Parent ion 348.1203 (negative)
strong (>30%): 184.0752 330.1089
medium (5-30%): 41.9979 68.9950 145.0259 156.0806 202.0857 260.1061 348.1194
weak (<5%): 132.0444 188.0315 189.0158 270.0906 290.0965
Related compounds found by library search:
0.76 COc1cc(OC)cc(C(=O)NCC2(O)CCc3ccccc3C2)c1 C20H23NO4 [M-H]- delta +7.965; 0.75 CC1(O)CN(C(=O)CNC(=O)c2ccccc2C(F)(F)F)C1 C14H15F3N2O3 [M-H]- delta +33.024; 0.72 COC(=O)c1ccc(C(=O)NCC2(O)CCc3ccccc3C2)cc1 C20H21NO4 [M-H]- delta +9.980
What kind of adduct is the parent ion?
[M-H]-
What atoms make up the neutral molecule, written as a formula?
C19H18F3NO2
Ion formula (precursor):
C19H17F3NO2-
Main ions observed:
330.1089 C19H15F3NO-; 290.0965 C19H13FNO-; 260.1061 C18H14NO-; 184.0752 C12H10NO-; 156.0806 C11H10N-; 145.0259 C7H4F3-; 68.9950 CF3-; 41.9979 CNO-
Is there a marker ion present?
41.9979 = cyanate
Annotation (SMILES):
O=C(NCC1(O)CCc2ccccc2C1)c1ccccc1C(F)(F)F
Which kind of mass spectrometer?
Orbitrap ID-X
Collision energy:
20% (normalized)
